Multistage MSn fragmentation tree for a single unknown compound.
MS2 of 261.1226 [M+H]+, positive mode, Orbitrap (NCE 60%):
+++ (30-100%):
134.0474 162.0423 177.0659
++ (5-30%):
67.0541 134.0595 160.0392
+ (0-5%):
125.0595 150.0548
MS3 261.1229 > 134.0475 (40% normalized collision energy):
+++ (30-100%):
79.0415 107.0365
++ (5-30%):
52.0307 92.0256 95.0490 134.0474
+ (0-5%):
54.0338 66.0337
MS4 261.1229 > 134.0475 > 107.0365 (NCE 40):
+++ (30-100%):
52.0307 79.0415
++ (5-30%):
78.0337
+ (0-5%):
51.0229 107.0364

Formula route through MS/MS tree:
C14H17N2O3+ -(C7H11O2)-> C7H6N2O+ -(CHN)-> C6H5NO+
FORMULA	C14H16N2O3
SMILES	COc1ccc2c(=O)n(CC3(O)CCC3)cnc2c1
